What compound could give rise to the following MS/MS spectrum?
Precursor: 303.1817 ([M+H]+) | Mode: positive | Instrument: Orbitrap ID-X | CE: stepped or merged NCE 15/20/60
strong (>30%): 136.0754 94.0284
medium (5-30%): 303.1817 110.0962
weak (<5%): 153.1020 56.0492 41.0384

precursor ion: C16H23N4O2+
formula: C16H22N4O2
rdbe: 8
smiles: Cc1nc(C2(NC(=O)c3cccn3C(C)C)CCCC2)no1
